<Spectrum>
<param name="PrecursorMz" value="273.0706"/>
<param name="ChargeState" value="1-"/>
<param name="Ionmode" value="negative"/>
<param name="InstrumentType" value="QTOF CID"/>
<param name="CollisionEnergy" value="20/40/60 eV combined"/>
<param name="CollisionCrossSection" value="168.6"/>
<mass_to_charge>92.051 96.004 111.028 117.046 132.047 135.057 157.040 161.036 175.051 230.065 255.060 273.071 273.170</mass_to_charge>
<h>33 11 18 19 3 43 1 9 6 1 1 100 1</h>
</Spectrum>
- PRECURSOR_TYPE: [M-H]-
- Based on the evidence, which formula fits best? C14H14N2O2S
- Give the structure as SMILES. NC(=O)c1ccc(NC(=O)CCc2ccsc2)cc1
